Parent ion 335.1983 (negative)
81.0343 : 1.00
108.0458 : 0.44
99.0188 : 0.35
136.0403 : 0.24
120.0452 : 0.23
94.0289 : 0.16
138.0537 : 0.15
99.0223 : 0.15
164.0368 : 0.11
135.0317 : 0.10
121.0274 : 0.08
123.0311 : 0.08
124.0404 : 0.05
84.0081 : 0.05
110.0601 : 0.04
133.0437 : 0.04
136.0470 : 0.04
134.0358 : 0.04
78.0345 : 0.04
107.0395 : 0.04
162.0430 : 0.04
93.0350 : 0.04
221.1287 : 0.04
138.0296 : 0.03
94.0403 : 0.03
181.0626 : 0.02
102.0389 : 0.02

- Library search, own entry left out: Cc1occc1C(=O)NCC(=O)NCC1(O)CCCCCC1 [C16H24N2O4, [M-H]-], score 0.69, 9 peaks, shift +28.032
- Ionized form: [M-H]-
- Formula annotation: C18H28N2O4
- Write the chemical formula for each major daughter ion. 138.0537 C7H8NO2-; 136.0403 C7H6NO2-; 135.0317 C7H5NO2-; 120.0452 C7H6NO-; 108.0458 C6H6NO-; 99.0188 C3H3N2O2-; 94.0289 C5H4NO-; 81.0343 C5H5O-
- Structure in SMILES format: Cc1occc1C(=O)NCC(=O)NC1(CO)CC(C)CC(C)(C)C1
- Instrument: Bruker timsTOF Pro 2
- Energy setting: 60 eV
- CCS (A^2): 181.3
